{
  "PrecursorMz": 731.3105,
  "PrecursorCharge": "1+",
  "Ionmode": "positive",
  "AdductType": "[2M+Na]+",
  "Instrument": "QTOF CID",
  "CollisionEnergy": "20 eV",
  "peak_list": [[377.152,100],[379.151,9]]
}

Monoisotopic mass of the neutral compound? 354.1613. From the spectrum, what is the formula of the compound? C17H26N2O4S. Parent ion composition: C34H52N4NaO8S2+.
